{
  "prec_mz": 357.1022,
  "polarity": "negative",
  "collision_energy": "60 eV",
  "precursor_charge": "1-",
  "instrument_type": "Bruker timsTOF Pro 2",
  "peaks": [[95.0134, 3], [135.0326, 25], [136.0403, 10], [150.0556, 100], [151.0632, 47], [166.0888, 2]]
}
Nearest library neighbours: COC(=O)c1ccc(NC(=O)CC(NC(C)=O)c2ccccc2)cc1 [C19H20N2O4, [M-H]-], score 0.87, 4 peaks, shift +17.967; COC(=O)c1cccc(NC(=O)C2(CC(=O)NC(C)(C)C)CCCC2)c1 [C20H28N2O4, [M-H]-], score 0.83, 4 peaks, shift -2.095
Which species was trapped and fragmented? [M-H]-
Which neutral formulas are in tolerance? C15H20FN2O5P (+0.3 ppm), C19H19ClN2O3 (+2.9 ppm), C14H25ClFO5P (-4.9 ppm), C24H19ClO (-8.3 ppm); 106 CHNOPSFCl formulas within 10 ppm
Candidate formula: C19H19ClN2O3
What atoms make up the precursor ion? C19H18ClN2O3-
Fragment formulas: 150.0556 C8H8NO2-
Proposed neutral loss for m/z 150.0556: C11H10ClNO
double_bond_equivalents: 11
What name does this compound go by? 2-(5-chloro-1H-indol-3-yl)-N-(3,5-dimethoxyphenyl)-N-methylacetamide
Give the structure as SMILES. COc1cc(OC)cc(N(C)C(=O)Cc2c[nH]c3ccc(Cl)cc23)c1
